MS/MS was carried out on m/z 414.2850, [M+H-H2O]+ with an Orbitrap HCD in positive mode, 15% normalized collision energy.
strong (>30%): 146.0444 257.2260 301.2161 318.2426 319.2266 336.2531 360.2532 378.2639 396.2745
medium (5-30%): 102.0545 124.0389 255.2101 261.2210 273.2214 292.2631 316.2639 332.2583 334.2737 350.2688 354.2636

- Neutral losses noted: H2O (water) to 396.2745, H4O2 (two waters) to 378.2639
- Suggest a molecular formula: C22H41NO7
- What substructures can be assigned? carboxylic acid, ester, alcohol, primary amine
- Assigned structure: CCCCCCC(O)CCCCCCC=CC(O)C(OC(C)=O)C(O)C(N)C(=O)O
- Which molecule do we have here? Fumifungin
- Reported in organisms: Aspergillus fumigatus
